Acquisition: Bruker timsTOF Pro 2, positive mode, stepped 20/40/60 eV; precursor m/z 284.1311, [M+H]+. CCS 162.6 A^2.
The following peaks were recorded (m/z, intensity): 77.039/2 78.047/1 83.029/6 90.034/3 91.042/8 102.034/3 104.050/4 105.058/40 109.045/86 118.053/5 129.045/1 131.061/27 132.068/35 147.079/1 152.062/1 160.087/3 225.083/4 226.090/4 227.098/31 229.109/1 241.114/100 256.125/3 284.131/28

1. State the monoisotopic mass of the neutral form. 283.1233
2. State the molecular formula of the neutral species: C15H14FN5
3. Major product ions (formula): 109.045 C7H6F+; 104.050 C7H6N+
4. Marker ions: 109.045 = fluorobenzyl
5. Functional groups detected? aniline nitrogen; benzene ring; aryl fluoride
6. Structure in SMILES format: n1(C)nnnc1-c1cccc(NCc2ccccc2F)c1
7. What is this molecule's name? N-[(2-fluorophenyl)methyl]-3-(1-methyl-1H-1,2,3,4-tetrazol-5-yl)aniline
